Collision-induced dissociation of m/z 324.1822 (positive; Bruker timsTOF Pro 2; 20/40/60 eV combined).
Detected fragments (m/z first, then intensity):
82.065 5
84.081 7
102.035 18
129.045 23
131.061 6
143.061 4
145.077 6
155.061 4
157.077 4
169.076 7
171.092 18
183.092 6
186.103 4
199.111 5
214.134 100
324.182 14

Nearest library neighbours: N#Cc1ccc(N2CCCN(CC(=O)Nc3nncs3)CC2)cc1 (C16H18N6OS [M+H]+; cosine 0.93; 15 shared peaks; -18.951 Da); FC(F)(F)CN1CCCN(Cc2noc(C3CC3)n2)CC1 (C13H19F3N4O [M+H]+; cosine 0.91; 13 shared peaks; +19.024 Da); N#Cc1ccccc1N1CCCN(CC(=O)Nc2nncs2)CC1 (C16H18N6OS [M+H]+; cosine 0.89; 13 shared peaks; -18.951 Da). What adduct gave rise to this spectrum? [M+H]+. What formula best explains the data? C18H21N5O. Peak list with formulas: 214.134 C13H16N3+; 183.092 C12H11N2+; 171.092 C11H11N2+; 169.076 C11H9N2+; 131.061 C8H7N2+; 129.045 C8H5N2+; 102.035 C7H4N+; 84.081 C5H10N+. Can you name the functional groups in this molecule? tertiary amine; aniline nitrogen; nitrile; benzene ring. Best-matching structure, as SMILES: N#Cc1ccc(N2CCCN(Cc3noc(C4CC4)n3)CC2)cc1.
